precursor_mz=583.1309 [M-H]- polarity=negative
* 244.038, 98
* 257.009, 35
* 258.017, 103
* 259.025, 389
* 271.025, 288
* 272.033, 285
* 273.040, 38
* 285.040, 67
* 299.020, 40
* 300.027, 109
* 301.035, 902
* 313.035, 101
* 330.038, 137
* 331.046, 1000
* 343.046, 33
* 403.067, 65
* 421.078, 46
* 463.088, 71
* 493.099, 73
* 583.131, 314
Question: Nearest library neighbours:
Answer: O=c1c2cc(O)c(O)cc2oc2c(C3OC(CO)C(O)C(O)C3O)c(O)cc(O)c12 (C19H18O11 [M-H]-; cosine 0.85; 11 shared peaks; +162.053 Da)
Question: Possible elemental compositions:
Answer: C21H25ClN8O10 (-0.1 ppm), C23H28ClF3N2O10 (-0.5 ppm), C14H30ClF4N6O10P (-0.7 ppm), C25H28O16 (+0.8 ppm), C24H23ClFN10O3P (+2.9 ppm); 446 CHNOPSFCl formulas within 5 ppm
Question: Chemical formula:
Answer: C25H28O16
Question: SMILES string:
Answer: O=c1c2cc(OC3OC(CO)C(O)C(O)C3O)c(O)cc2oc2cc(O)c(C3OC(CO)C(O)C(O)C3O)c(O)c12
Question: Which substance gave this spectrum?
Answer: Neomangiferin
Question: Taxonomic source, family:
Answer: Gentianaceae
Question: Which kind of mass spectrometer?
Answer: Orbitrap ID-X
Question: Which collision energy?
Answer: NCE 20/45/60 merged
